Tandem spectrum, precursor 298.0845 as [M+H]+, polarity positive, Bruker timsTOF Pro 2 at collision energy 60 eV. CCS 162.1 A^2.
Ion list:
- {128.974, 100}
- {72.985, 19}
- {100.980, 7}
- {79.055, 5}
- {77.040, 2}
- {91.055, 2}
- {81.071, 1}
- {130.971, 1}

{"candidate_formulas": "C14H16ClNO4 (+1.5 ppm), C12H12FN3O5 (+3.8 ppm), C8H17ClN5O3P (+4.9 ppm), C12H21ClFNS2 (-5.3 ppm), C8H16F4NO4P (+6.4 ppm); 46 CHNOPSFCl formulas within 10 ppm", "formula": "C14H16ClNO4", "fragments": "128.974 C5H2ClO2+; 100.980 C4H2ClO+; 79.055 C6H7+; 72.985 C3H2Cl+", "smiles": "O=C(O)C1CC2CCCCC2N1C(=O)c1ccc(Cl)o1"}
